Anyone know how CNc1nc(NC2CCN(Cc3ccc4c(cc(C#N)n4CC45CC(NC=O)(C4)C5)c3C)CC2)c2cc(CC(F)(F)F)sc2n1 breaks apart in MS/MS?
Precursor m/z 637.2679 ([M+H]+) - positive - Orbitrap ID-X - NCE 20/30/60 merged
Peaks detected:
#Peak m/z | I
79.054 | 12
80.049 | 6
81.057 | 14
94.065 | 3
95.049 | 3
96.081 | 43
124.075 | 3
169.076 | 59
208.100 | 3
223.123 | 3
292.145 | 100
